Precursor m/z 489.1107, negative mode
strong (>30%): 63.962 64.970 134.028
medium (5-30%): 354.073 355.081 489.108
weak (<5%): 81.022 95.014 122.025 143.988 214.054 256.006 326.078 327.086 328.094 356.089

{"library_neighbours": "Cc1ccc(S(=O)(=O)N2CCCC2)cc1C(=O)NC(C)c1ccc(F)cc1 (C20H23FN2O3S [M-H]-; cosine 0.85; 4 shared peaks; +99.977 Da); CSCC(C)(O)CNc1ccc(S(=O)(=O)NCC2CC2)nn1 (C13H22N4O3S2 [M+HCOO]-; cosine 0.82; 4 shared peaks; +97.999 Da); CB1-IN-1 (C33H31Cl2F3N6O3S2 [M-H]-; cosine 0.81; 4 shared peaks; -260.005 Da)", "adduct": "[M-H]-", "neutral_mass": "490.1174", "candidate_formulas": "C17H21F3N8O2S2 (-0.2 ppm), C20H27ClN2O8S (+0.6 ppm), C24H21F3N2O4S (+1.1 ppm), C21H29Cl2FN4S2 (-3.1 ppm); 248 CHNOPSFCl formulas within 5 ppm", "formula": "C24H21F3N2O4S", "name": "TBOPP", "smiles": "O=C(Cn1cc(S(=O)(=O)N2CCCC2)ccc1=O)c1ccc(-c2cccc(C(F)(F)F)c2)cc1", "instrument": "Orbitrap ID-X", "collision_energy": "NCE 45"}
